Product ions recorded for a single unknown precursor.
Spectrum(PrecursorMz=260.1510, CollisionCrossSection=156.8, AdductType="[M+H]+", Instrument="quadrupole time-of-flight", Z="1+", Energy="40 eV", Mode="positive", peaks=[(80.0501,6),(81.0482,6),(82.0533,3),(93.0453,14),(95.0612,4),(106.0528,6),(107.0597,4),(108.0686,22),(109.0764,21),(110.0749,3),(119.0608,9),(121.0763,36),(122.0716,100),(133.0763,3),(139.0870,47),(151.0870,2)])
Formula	C13H17N5O
Smiles	Cc1ccnc(NCC2CCOC2c2ncc[nH]2)n1
